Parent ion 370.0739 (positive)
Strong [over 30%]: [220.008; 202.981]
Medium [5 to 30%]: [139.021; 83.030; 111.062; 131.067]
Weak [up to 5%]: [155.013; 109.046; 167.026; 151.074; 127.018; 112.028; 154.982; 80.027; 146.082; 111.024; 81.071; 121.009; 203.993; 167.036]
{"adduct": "[M+H]+", "candidate_formulas": "C11H17ClFN5O4S (-2.1 ppm), C14H15F4NO4S (+2.3 ppm), C12H18ClFN3O5P (+2.6 ppm), C11H20ClN5O3S2 (-8.1 ppm), C10H11F4N7O2S (+9.5 ppm); 139 CHNOPSFCl formulas within 10 ppm", "formula": "C14H15F4NO4S", "smiles": "O=C(O)c1ccc(S(=O)(=O)NC2CCCCC2C(F)(F)F)c(F)c1", "instrument": "Bruker timsTOF Pro 2", "collision_energy": "stepped 20/40/60 eV", "ccs": "172.1"}
